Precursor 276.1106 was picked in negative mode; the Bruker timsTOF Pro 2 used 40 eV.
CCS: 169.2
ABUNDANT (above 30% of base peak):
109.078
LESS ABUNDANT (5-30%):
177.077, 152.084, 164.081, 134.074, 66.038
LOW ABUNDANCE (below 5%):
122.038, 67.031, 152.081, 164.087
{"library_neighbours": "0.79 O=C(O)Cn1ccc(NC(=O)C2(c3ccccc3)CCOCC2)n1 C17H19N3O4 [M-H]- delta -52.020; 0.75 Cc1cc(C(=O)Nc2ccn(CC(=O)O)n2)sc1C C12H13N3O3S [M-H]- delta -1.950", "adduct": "[M-H]-", "neutral_mass": "277.1175", "candidate_formulas": "C12H15N5O3 (+1.4 ppm), C7H18F3N5OS (-1.9 ppm), C7H16ClN9O (+4.5 ppm), C7H15F4N5O2 (+6.1 ppm); 15 CHNOPSFCl formulas within 10 ppm", "formula": "C12H15N5O3", "fragments": "152.084 C7H10N3O-, 134.074 C7H8N3-, 109.078 C6H9N2-, 67.031 C3H3N2-", "smiles": "C(=O)(O)Cn1ccc(NC(=O)c2cc(C(C)C)[nH]n2)n1"}
